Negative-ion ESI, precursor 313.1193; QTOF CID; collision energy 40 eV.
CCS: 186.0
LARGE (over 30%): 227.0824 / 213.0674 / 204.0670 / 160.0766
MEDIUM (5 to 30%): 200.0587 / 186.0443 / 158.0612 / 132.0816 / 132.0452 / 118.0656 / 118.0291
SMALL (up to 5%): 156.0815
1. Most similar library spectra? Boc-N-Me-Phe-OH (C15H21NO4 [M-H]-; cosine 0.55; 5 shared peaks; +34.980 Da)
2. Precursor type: [M-H]-
3. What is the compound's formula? C17H18N2O4
4. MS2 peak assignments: 213.0674 C12H9N2O2-, 204.0670 C11H10NO3-, 160.0766 C10H10NO-
5. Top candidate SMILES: CC(Cc1ccc(NC(=O)c2cc(C3CC3)no2)cc1)C(=O)O
